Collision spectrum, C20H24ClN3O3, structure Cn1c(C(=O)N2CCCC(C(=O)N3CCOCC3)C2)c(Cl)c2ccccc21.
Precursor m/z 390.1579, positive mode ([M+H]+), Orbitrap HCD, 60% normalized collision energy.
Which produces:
- faint [up to 5%]: 42.0337 [C2H4N+], 88.0754 [C4H10NO+], 94.0649 [C6H8N+], 197.1284 [C10H17N2O2+]
- moderate [5 to 30%]: 67.0540 [C5H7+], 100.0754 [C5H10NO+], 110.0598 [C6H8NO+], 146.0598, 164.0260 [C9H7ClN+]
- intense [over 30%]: 70.0284 [C3H4NO+], 114.0547 [C5H8NO2+], 122.9993, 192.0209 [C10H7ClNO+]
